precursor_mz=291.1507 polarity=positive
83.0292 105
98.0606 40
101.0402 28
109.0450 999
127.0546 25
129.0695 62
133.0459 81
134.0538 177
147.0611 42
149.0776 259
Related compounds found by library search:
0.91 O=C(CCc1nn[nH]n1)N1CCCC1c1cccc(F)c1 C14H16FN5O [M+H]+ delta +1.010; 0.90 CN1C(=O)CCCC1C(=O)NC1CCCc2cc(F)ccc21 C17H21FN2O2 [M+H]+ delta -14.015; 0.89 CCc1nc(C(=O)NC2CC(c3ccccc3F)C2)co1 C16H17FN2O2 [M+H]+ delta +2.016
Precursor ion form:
[M+H]+
Neutral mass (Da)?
290.1431
Which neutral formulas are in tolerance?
C16H19FN2O2 (+1.3 ppm), C11H22F4N2S (-1.9 ppm), C16H22N2OS (-6.4 ppm); 19 CHNOPSFCl formulas within 10 ppm
Based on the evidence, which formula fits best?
C16H19FN2O2
Give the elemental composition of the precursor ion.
C16H20FN2O2+
What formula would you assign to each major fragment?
149.0776 C10H10F+, 134.0538 C9H7F+, 109.0450 C7H6F+
Elucidated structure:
O=C1CCCC(C(=O)NC2CCCc3cc(F)ccc32)N1
Instrument:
Bruker timsTOF Pro 2
Which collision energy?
60 eV
CCS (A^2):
175.3
